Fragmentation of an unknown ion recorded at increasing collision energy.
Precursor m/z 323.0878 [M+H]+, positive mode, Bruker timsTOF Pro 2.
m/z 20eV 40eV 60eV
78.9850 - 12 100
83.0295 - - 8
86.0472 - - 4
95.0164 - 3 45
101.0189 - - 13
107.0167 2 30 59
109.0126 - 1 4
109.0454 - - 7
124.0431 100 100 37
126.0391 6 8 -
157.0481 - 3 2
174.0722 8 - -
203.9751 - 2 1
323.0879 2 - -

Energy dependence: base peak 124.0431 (C3H10NO2S+) at low CE -> 78.9850 (CH3O2S+) at high CE.
Determine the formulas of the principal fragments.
124.0431 C3H10NO2S+; 107.0167 C3H7O2S+; 101.0189 C5H3F2+; 95.0164 C2H7O2S+; 78.9850 CH3O2S+
Which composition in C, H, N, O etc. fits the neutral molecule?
C12H16F2N2O4S
Give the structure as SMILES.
CS(=O)(=O)CCNC(=O)NCCOc1ccc(F)cc1F
Which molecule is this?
1-[2-(2,4-difluorophenoxy)ethyl]-3-(2-methanesulfonylethyl)urea
